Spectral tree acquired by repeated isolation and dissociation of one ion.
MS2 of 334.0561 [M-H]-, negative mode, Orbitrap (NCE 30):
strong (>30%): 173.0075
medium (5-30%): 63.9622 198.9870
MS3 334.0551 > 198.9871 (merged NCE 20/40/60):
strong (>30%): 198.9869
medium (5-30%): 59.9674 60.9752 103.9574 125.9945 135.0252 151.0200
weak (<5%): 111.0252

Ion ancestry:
C16H13FNO4S- -(C8H9NO)-> C8H4FO3S-
Question: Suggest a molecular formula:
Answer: C16H14FNO4S
Question: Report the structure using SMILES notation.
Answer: CC(=O)c1cccc(NC(=O)CS(=O)(=O)c2ccc(F)cc2)c1
